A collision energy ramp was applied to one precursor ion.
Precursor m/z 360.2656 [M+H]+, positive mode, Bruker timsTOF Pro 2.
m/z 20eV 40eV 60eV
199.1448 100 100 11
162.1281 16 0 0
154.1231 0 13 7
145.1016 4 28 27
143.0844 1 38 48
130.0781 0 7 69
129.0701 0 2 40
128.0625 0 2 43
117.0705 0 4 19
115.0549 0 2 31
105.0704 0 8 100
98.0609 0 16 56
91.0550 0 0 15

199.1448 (C10H19N2O2+) is most intense at low collision energy but is overtaken by 105.0704 (C8H9+) at high collision energy.
{"fragments": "199.1448 C10H19N2O2+; 162.1281 C11H16N+; 154.1231 C9H16NO+; 145.1016 C11H13+; 143.0844 C11H11+; 130.0781 C10H10+; 129.0701 C10H9+; 128.0625 C10H8+", "formula": "C21H33N3O2", "smiles": "Cc1ccc(CC2CN(C(=O)NCC3CN(CC(C)C)CCO3)C2)cc1"}
